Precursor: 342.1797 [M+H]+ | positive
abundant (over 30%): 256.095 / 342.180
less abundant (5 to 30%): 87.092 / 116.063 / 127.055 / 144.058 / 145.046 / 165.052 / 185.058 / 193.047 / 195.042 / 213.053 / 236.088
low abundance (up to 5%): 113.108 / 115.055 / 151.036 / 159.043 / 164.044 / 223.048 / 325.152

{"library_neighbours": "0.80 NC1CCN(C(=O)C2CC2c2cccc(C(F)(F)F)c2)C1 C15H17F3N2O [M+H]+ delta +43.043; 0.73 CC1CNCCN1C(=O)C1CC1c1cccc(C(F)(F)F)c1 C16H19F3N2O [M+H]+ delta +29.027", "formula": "C17H22F3N3O", "fragments": "256.095 C13H13F3NO+; 213.053 C11H8F3O+; 195.042 C11H6F3+; 193.047 C11H7F2O+; 185.058 C10H8F3+", "smiles": "O=C(NCCN1CCNCC1)C1CC1c1ccc(C(F)(F)F)cc1", "instrument": "Bruker timsTOF Pro 2", "collision_energy": "20/40/60 eV combined", "ccs": "187.5"}
